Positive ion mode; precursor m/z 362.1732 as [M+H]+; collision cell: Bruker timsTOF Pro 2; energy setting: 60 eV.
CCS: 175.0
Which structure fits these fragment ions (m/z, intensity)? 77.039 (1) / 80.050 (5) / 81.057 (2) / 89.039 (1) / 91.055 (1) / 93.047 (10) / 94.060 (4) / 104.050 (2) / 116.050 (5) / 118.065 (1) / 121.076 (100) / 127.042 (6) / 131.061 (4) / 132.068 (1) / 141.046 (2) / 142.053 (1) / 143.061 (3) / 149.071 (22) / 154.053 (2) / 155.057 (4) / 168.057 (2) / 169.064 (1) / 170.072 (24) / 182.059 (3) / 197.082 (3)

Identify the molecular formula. C19H19N7O
Give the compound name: N-{6-methyl-4-phenyl-1H,6H-[1,2]diazolo[3,4-c]pyrazol-3-yl}-3-(2-methylpyrimidin-4-yl)propanamide
Canonical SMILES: c12c(NC(=O)CCc3ccnc(C)n3)n[nH]c1n(C)nc2-c1ccccc1
